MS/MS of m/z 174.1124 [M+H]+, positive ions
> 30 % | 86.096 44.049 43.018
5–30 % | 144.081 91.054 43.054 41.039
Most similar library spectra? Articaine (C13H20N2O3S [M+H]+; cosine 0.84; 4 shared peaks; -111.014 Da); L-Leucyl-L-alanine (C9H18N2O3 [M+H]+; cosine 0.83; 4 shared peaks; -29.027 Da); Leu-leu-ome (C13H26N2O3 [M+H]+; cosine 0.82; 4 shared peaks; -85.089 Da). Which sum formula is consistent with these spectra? C8H15NO3. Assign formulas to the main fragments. 86.096 C5H12N+, 44.049 C2H6N+, 43.054 C3H7+, 43.018 C2H3O+, 41.039 C3H5+. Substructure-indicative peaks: 86.096 = leucine/isoleucine immonium. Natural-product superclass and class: Amino acids and Peptides > Small peptides. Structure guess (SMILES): CC(=O)NC(CC(C)C)C(=O)O. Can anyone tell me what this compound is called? N-Acetyl-L-leucine. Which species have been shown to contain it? Phaseolus vulgaris, Mus musculus. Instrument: Orbitrap ID-X. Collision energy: 60% (normalized).
